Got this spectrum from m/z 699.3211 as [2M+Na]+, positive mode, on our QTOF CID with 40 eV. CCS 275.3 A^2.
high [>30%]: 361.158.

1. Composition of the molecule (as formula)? C17H26N2O3S
2. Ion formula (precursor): C34H52N4NaO6S2+
